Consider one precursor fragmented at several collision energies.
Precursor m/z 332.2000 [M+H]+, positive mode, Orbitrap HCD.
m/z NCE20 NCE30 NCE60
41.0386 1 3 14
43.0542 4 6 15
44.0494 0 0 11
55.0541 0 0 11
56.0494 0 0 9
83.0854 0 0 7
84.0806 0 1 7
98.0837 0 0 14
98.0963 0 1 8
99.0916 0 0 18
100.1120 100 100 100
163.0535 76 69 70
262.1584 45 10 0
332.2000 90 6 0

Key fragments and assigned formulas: 262.1584 C11H24N3O2S+; 163.0535 C5H11N2O2S+; 100.1120 C6H14N+; 99.0916 C5H11N2+; 98.0837 C5H10N2+; 55.0541 C4H7+; 44.0494 C2H6N+; 43.0542 C3H7+
Candidate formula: C15H29N3O3S
What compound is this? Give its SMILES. CC(C)C(=O)N1CCCN(S(=O)(=O)N2CCCCC2C)CC1
